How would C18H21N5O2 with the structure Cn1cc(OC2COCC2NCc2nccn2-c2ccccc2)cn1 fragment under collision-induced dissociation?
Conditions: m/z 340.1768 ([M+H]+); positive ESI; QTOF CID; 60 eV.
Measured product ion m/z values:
mass|Rel. Int. (%)
156.068|100
157.076|91
130.065|83
103.055|54
145.076|23
116.050|23
104.051|23
77.039|20
117.057|19
155.061|17
118.065|7
91.054|5
89.039|5
128.050|4
129.057|3
142.053|3
